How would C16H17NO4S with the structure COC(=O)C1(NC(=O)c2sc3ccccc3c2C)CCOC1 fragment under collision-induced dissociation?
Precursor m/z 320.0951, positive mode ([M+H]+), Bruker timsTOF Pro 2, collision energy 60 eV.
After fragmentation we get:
68.9802 3
77.0393 2
103.0548 16
115.0547 8
121.0112 3
147.0270 100
175.0218 43
